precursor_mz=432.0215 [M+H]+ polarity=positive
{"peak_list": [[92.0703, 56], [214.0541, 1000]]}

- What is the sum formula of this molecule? C15H15FIN3O3
- Class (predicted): Organoheterocyclic compounds > Pyridines and derivatives > Pyridinecarboxylic acids and derivatives
- Write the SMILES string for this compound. O=C(NCC(O)CO)c1ccncc1Nc1ccc(I)cc1F
- Assigned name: Pimasertib
- Instrument: Orbitrap ID-X
- Energy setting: NCE 45
